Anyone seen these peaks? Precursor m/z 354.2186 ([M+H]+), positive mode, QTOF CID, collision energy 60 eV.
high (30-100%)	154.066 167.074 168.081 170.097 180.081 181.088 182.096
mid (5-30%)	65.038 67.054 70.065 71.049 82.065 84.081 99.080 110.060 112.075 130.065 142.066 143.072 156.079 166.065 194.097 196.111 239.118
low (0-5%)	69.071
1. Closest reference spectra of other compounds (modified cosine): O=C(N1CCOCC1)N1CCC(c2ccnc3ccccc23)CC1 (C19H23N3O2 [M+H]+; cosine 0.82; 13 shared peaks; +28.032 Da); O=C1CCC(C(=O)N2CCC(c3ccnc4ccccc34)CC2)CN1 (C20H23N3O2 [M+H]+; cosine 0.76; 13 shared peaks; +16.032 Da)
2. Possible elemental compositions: C21H27N3O2 (+2.8 ppm), C15H29F2N3O4 (-3.7 ppm), C13H31N5O4S (+4.7 ppm), C14H24FN9O (+7.2 ppm); 31 CHNOPSFCl formulas within 10 ppm
3. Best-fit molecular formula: C21H27N3O2
4. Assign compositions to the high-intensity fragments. 194.097 C14H12N+, 182.096 C13H12N+, 181.088 C13H11N+, 180.081 C13H10N+, 170.097 C12H12N+, 168.081 C12H10N+, 167.074 C12H9N+, 154.066 C11H8N+
5. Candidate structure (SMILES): COCC1CCN(C(=O)N2CCC(c3ccnc4ccccc34)CC2)C1
